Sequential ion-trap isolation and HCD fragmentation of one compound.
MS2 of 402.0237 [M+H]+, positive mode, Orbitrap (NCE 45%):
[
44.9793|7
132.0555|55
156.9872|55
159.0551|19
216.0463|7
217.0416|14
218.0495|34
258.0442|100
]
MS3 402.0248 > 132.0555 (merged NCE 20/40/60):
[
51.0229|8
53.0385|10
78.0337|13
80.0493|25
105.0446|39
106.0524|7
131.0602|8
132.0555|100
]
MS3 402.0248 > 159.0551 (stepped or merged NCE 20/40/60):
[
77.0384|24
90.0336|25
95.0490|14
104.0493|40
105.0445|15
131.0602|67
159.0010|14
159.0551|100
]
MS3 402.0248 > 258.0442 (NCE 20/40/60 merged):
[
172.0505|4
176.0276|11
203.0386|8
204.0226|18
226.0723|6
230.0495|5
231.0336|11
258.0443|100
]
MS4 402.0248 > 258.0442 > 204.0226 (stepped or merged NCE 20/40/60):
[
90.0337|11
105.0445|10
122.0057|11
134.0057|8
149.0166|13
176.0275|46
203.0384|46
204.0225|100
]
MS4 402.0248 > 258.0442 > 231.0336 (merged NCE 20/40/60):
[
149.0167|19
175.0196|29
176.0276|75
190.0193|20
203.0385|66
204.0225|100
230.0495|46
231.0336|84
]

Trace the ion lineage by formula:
C17H13ClN5OS2+ -(C6H5ClS)-> C11H8N5OS+ -(C2H2N2)-> C9H6N3OS+
C17H13ClN5OS2+ -(C6H5ClS)-> C11H8N5OS+ -(CHN)-> C10H7N4OS+
1. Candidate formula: C17H12ClN5OS2
2. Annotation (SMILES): O=C(CSc1ccc(Cl)cc1)Nc1ccc(-c2nn3cnnc3s2)cc1
3. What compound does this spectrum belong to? 2-[(4-chlorophenyl)sulfanyl]-N-(4-[1,2,4]triazolo[3,4-b][1,3,4]thiadiazol-6-ylphenyl)acetamide
